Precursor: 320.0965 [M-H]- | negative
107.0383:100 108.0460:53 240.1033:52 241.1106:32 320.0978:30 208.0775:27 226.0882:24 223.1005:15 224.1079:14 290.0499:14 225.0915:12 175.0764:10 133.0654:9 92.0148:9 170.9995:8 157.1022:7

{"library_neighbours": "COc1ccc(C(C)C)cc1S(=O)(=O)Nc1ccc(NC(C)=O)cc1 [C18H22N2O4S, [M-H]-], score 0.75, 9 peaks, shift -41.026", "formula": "C16H19NO4S", "smiles": "COc1ccc(C(C)C)cc1S(=O)(=O)Nc1cccc(O)c1", "instrument": "Bruker timsTOF Pro 2", "collision_energy": "40 eV", "ccs": "174.4"}
